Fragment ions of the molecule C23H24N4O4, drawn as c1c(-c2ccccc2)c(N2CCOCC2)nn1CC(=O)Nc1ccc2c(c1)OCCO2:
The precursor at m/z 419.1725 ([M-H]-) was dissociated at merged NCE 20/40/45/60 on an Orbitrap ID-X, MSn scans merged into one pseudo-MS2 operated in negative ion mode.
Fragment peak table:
strong (>30%): 41.998 121.017 149.012 155.061 228.114 391.141 419.173
medium (5-30%): 94.030 122.025 150.020 156.069 183.080 184.088 198.103 210.104 329.090
